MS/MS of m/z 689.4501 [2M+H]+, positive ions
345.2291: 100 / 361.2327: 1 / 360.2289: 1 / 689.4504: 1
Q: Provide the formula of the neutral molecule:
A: C19H28N4O2
Q: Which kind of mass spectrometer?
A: Bruker timsTOF Pro 2
Q: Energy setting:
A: 20 eV
Q: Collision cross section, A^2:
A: 252.2
